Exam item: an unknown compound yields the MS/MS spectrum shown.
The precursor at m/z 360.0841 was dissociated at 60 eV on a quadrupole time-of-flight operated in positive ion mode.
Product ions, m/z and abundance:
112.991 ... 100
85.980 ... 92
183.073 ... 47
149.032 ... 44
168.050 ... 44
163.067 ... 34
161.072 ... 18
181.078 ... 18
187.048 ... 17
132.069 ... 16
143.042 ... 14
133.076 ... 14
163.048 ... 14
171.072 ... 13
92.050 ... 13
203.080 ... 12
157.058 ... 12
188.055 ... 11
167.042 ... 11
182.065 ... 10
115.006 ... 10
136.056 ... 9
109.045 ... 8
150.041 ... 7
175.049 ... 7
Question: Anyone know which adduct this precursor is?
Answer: [M+H]+
Question: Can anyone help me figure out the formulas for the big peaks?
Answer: 187.048 C8H6F3N2+; 183.073 C9H9F2N2+; 171.072 C8H9F2N2+; 163.067 C9H8FN2+; 163.048 C6H6F3N2+; 161.072 C9H9N2O+; 149.032 C5H4F3N2+; 133.076 C8H9N2+
Question: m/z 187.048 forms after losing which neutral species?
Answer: C6H8ClN3O
Question: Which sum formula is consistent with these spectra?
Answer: C14H13ClF3N5O
Question: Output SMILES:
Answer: O=C(c1ncncc1Cl)N1CCCC(c2ncc(C(F)(F)F)[nH]2)C1
Question: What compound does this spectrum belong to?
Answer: 5-chloro-4-{3-[5-(trifluoromethyl)-1H-imidazol-2-yl]piperidine-1-carbonyl}pyrimidine
